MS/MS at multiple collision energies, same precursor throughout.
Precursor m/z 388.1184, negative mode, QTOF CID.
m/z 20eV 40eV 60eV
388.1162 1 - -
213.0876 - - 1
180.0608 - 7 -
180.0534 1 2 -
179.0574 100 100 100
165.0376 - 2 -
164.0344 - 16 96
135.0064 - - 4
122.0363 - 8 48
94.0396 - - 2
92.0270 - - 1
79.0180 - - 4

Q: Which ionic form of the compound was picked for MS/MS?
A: [M-H]-
Q: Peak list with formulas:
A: 179.0574 C7H7N4O2-
Q: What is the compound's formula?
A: C18H20ClN5O3
Q: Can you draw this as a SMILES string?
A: Cn1c(=O)c2c(ncn2CCCC(=O)NCc2cccc(Cl)c2)n(C)c1=O
